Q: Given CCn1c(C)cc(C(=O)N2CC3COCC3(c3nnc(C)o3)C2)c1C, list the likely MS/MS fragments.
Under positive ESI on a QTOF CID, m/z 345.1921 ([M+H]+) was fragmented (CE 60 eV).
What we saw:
79.055[31], 81.070[24], 94.065[71], 107.073[34], 122.060[462], 150.092[1000]
